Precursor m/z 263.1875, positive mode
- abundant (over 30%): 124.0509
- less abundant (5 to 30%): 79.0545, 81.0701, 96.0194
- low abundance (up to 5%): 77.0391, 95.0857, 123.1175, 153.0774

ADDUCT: [M+H]+
CANDIDATE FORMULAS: C12H27N2O2P (-3.0 ppm), C14H22N4O (+3.3 ppm), C13H26O5 (+8.4 ppm), C11H26N4OS (-9.6 ppm); 8 CHNOPSFCl formulas within 10 ppm
FORMULA: C14H22N4O
FRAGMENTS: 124.0509 C5H6N3O+, 96.0194 C3H2N3O+, 81.0701 C6H9+
GROUPS: amide, pyrrolidine
SMILES: CCn1ncc(C(=O)N2CCCC23CCCCC3)n1
NAME: 1-(2-ethyl-2H-1,2,3-triazole-4-carbonyl)-1-azaspiro[4.5]decane
INSTRUMENT: Bruker timsTOF Pro 2
COLLISION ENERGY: 40 eV
CCS: 161.7
